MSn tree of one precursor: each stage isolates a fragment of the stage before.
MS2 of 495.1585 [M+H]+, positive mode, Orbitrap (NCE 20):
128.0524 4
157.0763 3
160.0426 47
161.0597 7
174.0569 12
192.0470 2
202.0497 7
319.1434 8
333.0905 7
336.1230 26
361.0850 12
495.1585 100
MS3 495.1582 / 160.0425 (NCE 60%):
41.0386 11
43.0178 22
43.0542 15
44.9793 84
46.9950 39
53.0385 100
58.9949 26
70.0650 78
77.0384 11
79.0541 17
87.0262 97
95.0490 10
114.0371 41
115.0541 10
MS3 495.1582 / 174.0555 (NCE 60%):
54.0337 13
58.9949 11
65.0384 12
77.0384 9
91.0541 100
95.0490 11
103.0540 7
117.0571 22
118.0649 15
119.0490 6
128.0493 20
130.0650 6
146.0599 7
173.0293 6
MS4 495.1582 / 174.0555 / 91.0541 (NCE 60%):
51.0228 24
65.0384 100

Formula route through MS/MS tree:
C26H27N2O6S+, minus C20H17NO4 gives C6H10NO2S+
C26H27N2O6S+, minus C16H19NO4S gives C10H8NO2+, minus C3HNO2 gives C7H7+
Molecular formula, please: C26H26N2O6S. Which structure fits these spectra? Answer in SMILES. CC1(C)SC2C(NC(=O)C(C(=O)Oc3ccc4c(c3)CCC4)c3ccccc3)C(=O)N2C1C(=O)O. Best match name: Carindacillin.
